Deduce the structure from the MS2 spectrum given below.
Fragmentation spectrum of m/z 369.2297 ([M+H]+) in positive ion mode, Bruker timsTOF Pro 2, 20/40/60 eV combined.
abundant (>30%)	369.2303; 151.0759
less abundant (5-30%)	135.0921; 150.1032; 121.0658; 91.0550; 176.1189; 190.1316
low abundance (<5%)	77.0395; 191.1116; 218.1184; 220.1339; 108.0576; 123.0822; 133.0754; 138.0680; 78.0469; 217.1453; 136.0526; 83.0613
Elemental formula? C21H28N4O2
Substructures: methoxy, tertiary amine, aniline nitrogen, benzene ring, pyrrolidine, pyrimidine
Deduced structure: COc1cc(CN2CCC(Nc3cc(C)nc(C4CC4)n3)C2)cc(OC)c1
